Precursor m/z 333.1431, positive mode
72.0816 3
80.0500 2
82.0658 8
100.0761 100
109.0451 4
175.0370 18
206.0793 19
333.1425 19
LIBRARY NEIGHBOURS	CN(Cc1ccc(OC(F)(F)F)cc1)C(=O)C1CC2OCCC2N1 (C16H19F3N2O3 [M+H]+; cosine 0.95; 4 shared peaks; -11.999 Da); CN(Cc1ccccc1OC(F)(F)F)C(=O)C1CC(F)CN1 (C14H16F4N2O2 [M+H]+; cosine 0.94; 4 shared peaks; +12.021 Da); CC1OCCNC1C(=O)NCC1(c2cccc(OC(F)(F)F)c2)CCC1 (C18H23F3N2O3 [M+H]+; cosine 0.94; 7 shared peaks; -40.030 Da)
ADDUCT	[M+H]+
CANDIDATE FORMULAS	C12H21ClN6O3 (-1.6 ppm), C15H19F3N2O3 (+3.2 ppm), C19H22FO2P (+5.1 ppm); 62 CHNOPSFCl formulas within 10 ppm
FORMULA	C15H19F3N2O3
SMILES	CC1OCCNC1C(=O)N(C)Cc1cccc(OC(F)(F)F)c1
INSTRUMENT	Bruker timsTOF Pro 2
COLLISION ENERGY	stepped 20/40/60 eV
CCS	166.2
